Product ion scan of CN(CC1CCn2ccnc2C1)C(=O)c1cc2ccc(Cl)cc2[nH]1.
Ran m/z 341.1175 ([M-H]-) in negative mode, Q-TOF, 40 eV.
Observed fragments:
**strong** 150.0112 207.0323
**medium** 149.0036 170.0483 221.0500 341.1161
**weak** 114.0331 163.0186 178.0068 184.0639 290.1179
